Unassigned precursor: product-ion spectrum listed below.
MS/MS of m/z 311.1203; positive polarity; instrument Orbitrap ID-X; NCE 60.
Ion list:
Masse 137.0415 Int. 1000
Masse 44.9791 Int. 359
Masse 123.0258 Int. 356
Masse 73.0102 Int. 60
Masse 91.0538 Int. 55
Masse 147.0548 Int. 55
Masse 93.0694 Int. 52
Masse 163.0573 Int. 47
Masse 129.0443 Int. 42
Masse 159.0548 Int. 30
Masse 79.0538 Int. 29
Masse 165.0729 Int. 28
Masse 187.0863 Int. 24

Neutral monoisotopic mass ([M+H]+): 311.1203 - 1.0073 = 310.1130 Da
Candidates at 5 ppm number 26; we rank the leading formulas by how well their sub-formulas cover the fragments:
C18H18N2OS -3.1 ppm, 100%
C10H20ClFN6S -4.0 ppm, 96%
C8H16F2N8OS -1.8 ppm, 95%
C11H15FN8S +1.9 ppm, 95%
Chosen: C18H18N2OS. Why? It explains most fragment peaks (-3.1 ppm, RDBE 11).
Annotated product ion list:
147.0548 C8H7N2O+, loss of C10H12S
137.0415 C8H9S+, loss of C10H10N2O
123.0258 C7H7S+, loss of C11H12N2O
93.0694 C7H9+, loss of C11H10N2OS
91.0538 C7H7+, loss of C11H12N2OS
73.0102 C3H5S+, loss of C15H14N2O
44.9791 CHS+, loss of C17H18N2O
Top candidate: 3-{3-[(4-methylphenyl)sulfanyl]propyl}-4(3H)-quinazolinone, C18H18N2OS, SMILES c1cccc2ncn(CCCSc3ccc(C)cc3)c(=O)c12
